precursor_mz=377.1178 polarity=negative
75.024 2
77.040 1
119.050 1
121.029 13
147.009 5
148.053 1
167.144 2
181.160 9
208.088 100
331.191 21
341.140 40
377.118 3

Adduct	[M+Cl]-
Neutral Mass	342.1481
Formula	C21H18N4O
Smiles	O=C(NCc1ccccc1)Nc1c(-c2ccccc2)nc2ccccn12
Name	1-BENZYL-3-{2-PHENYLIMIDAZO[1,2-A]PYRIDIN-3-YL}UREA
Instrument	Orbitrap ID-X, MSn scans merged into one pseudo-MS2
Collision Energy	merged NCE 15/20/40/60
